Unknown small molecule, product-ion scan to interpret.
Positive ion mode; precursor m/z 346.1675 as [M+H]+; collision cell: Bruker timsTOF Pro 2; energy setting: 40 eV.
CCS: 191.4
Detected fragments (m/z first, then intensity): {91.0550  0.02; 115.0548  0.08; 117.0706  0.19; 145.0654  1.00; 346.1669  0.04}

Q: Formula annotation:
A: C20H19N5O
Q: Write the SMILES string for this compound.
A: O=C(c1ccc2c(c1)CCC2)N1CCn2c(nnc2-c2cccnc2)C1
Q: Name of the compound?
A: 3-[7-(2,3-dihydro-1H-indene-5-carbonyl)-5H,6H,7H,8H-[1,2,4]triazolo[4,3-a]pyrazin-3-yl]pyridine
